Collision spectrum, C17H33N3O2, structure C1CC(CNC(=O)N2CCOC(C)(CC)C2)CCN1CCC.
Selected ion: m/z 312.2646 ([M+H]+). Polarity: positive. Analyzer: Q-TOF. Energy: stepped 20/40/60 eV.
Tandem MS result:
mz,height
98.097,0.05
140.144,0.14
141.103,0.03
183.150,1.00
312.265,0.74
CCS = 178.5
